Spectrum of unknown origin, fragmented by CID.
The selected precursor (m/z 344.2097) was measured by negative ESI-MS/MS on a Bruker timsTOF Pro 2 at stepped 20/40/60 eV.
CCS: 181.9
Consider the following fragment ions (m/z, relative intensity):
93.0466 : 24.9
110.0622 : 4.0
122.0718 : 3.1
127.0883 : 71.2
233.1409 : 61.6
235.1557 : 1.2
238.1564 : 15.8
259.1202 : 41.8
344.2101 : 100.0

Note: [M-H]- assumed; M = 344.2097 + 1.0073 = 345.2170 Da.
Accurate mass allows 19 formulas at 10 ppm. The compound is C18H27N5O2 (+1.5 ppm, 8 rings plus double bonds).
Peak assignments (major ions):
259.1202 C13H15N4O2-, loss of C5H11N
238.1564 C12H20N3O2-, loss of C6H6N2
233.1409 C12H17N4O-, loss of C6H9NO
127.0883 C6H11N2O-, loss of C12H15N3O
122.0718 C6H8N3-, loss of C12H18N2O2
110.0622 C6H8NO-, loss of C12H18N4O
93.0466 C5H5N2-, loss of C13H21N3O2
Putative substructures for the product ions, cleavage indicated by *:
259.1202 *C(=O)N1CCCC(C(=O)N2CCc3[nH]ncc3C2)C1
238.1564 *N(*)C(=O)C1CCCN(C(=O)NC2CCCC2)C1
233.1409 *N1CCCC(C(=O)N2CCc3[nH]ncc3C2)C1
122.0718 *N1CCc2[nH]ncc2C1
In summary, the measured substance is O=C(NC1CCCC1)N1CCCC(C(=O)N2CCc3[nH]ncc3C2)C1, of composition C18H27N5O2.
